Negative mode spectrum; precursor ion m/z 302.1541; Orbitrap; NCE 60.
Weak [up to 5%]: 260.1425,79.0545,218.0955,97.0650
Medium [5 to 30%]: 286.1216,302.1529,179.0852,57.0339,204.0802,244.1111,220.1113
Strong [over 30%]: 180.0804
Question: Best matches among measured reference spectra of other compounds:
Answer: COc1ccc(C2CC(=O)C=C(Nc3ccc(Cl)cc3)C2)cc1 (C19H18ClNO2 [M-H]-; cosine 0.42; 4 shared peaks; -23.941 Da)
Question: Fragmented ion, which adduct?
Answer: [M-H]-
Question: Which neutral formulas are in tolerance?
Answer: C10H23F2N3O5 (+2.6 ppm), C21H21NO (-3.1 ppm), C14H26NO4P (+4.7 ppm); 10 CHNOPSFCl formulas within 5 ppm
Question: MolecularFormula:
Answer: C21H21NO
Question: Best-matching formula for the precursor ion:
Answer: C21H20NO-
Question: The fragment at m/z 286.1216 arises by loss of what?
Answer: CH4
Question: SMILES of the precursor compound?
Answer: CC1(C)CC(=O)C=C(Nc2ccc3c(c2)Cc2ccccc2-3)C1
